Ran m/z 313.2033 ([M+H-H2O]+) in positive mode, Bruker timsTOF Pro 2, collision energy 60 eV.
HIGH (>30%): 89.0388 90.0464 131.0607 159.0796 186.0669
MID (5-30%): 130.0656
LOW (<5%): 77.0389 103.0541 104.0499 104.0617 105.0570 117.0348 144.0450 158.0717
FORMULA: C18H26N4O2
NAME: N-({2-[(2-methylpiperidin-1-yl)methyl]phenyl}methyl)-2-oxoimidazolidine-4-carboxamide
SMILES: CC1CCCCN1Cc1ccccc1CNC(=O)C1CNC(=O)N1
